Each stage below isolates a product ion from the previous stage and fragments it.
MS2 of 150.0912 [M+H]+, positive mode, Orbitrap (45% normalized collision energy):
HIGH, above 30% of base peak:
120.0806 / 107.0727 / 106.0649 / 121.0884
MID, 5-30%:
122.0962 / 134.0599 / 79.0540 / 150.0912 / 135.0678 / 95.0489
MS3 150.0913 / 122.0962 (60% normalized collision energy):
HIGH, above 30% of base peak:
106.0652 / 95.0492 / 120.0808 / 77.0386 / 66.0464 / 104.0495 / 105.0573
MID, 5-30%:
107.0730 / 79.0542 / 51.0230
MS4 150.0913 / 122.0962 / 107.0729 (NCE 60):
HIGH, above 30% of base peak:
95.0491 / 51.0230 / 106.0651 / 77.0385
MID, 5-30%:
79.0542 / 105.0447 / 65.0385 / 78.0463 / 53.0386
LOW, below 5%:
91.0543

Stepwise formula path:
C9H12NO+, minus CO gives C8H12N+, minus CH3 gives C7H9N+
Formula: C9H11NO
Smiles: CN(C)c1ccc(C=O)cc1
Name: 4-(DIMETHYLAMINO)BENZALDEHYDE
